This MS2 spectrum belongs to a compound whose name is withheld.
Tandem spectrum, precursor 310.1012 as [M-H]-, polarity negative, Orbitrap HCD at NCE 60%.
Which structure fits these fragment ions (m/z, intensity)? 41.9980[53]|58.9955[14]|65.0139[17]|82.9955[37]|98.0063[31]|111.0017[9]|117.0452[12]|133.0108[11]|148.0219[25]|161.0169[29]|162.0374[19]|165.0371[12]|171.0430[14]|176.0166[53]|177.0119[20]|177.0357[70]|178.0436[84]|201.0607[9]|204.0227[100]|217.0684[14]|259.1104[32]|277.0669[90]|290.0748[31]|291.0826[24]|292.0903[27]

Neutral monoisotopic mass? 311.1092
What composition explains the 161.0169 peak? C8H5N2S-
Loss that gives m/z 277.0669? CH5O
Any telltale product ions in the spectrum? 41.9980 = cyanate
Identify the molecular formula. C17H17N3OS
Hydrogen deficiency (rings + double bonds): 11
Compound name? 4-ETHYL-N-[2-METHYL-5-(1H-PYRAZOL-5-YL)THIOPHEN-3-YL]BENZAMIDE
Assigned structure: CCc1ccc(C(=O)Nc2cc(-c3ccn[nH]3)sc2C)cc1
